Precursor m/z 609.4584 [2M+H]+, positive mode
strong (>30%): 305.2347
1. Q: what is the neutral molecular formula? C17H28N4O
2. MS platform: Bruker timsTOF Pro 2
3. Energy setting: 20 eV
4. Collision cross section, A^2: 257.4
